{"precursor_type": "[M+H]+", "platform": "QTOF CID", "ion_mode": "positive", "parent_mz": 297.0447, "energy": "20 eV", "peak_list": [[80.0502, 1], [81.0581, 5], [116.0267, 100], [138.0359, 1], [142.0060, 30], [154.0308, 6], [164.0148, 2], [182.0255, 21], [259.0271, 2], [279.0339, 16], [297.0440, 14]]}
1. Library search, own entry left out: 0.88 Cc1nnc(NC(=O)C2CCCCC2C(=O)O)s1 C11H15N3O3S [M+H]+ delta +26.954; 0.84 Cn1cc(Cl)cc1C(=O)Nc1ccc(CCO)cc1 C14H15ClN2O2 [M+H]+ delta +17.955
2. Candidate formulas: C13H10ClFN2O3 (+3.5 ppm), C7H12ClF3N2O5 (-4.3 ppm), C9H8F4N4OS (+6.5 ppm); 69 CHNOPSFCl formulas within 10 ppm
3. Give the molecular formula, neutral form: C13H10ClFN2O3
4. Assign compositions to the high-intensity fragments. 279.0339 C13H9ClFN2O2+; 182.0255 C8H5FNO3+; 154.0308 C7H5FNO2+; 116.0267 C5H7ClN+; 81.0581 C5H7N+
5. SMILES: Cn1cc(Cl)cc1C(=O)Nc1cc(C(=O)O)ccc1F
6. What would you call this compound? 3-(4-chloro-1-methyl-1H-pyrrole-2-amido)-4-fluorobenzoic acid
